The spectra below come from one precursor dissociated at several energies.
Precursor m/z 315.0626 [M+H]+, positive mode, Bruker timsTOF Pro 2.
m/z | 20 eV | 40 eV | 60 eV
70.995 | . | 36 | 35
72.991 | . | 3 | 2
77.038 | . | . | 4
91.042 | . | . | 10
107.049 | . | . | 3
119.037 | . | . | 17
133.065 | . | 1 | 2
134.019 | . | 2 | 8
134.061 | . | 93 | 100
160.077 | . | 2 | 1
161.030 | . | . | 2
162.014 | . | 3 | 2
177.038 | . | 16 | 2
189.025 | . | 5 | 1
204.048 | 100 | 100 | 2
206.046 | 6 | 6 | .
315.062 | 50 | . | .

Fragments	204.048 C11H10NOS+
Formula	C16H14N2OS2
Name	2-({[2-(4-methoxyphenyl)-1,3-thiazol-4-yl]methyl}sulfanyl)pyridine
Smiles	COc1ccc(-c2nc(CSc3ccccn3)cs2)cc1
